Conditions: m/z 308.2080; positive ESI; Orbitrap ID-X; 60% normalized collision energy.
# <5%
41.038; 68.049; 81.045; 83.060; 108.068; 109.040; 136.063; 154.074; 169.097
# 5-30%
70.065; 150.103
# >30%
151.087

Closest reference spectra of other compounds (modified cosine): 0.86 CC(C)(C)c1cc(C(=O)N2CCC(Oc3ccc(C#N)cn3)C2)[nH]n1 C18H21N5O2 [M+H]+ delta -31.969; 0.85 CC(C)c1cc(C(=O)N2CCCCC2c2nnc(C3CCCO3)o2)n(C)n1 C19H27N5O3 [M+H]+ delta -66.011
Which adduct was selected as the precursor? [M+H]+
Which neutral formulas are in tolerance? C15H25N5O2 (-0.3 ppm), C15H33NOS2 (+1.2 ppm), C10H26ClN9 (+2.5 ppm), C14H29NO6 (+4.0 ppm), C12H26FN5O3 (-4.1 ppm)
Identify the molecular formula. C15H25N5O2
Determine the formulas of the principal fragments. 151.087 C8H11N2O+, 150.103 C8H12N3+, 109.040 C5H5N2O+, 83.060 C4H7N2+, 70.065 C4H8N+
Single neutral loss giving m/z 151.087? C7H15N3O
Which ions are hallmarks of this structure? 70.065 = pyrrolinium (proline/pyrrolidine immonium)
Inferred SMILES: CCNC(=O)N1CCC(NC(=O)c2cc(C(C)C)nn2C)C1
